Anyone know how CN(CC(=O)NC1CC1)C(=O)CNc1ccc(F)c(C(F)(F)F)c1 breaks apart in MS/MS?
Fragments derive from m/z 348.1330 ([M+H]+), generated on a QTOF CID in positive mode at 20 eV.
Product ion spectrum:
strong (>30%): 100.039 129.103 192.044 263.080 291.075
medium (5-30%): 72.044 169.098
weak (<5%): 134.027 348.134
